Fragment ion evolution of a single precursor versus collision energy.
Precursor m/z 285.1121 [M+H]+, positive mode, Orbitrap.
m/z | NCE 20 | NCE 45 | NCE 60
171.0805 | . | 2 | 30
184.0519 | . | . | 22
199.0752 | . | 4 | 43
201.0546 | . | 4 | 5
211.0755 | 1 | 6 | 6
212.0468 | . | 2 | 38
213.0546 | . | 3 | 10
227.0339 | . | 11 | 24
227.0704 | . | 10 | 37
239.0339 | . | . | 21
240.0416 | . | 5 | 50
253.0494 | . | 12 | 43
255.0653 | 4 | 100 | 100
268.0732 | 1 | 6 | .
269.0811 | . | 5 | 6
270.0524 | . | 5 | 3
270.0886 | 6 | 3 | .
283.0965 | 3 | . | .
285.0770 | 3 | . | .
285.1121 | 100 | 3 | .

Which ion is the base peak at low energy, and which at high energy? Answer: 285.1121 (C17H17O4+) and 255.0653 (C15H11O4+), respectively.
{"fragments": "255.0653 C15H11O4+; 240.0416 C14H8O4+; 227.0704 C14H11O3+; 212.0468 C13H8O3+; 199.0752 C13H11O2+", "formula": "C17H16O4", "smiles": "c1(=O)ccc2c(OC)c3ccoc3c(C(C)(C)C=C)c2o1", "name": "Furopinnarin"}
